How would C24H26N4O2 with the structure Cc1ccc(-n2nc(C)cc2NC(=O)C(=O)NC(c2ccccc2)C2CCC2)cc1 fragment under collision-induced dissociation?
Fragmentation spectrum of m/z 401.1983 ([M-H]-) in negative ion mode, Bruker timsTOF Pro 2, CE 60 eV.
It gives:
mz:65.014 ab:30
mz:77.040 ab:6 = C6H5-
mz:106.066 ab:100 = C7H8N-
mz:155.060 ab:3
mz:181.064 ab:4
mz:186.104 ab:34 = C11H12N3-
mz:186.109 ab:7
mz:186.117 ab:5 = C12H14N2-
CCS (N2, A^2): 207.0
